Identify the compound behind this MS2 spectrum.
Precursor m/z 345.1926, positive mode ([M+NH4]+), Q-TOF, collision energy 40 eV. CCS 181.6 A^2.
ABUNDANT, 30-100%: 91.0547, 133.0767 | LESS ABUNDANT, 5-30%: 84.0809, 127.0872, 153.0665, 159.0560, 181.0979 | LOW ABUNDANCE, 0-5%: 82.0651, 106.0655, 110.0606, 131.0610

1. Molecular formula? C18H21N3O3
2. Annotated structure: CC(C)C(=O)N1CCCC1C(=O)Nc1ccc(-c2ncco2)cc1
